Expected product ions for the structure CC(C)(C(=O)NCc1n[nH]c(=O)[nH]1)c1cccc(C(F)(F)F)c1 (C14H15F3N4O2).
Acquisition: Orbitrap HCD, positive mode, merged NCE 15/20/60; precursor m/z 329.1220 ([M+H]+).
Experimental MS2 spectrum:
strong (>30%): 159.0417 187.0729 [C10H10F3+]
medium (5-30%): 98.0348 [C3H4N3O+] 115.0613 [C3H7N4O+] 167.0668 [C10H9F2+] 309.1158 [C14H15F2N4O2+] 329.1215 [C14H16F3N4O2+]
weak (<5%): 116.0455 241.1083 [C13H13N4O+] 261.1144 [C13H14FN4O+] 281.1212 [C13H15F2N4O+]
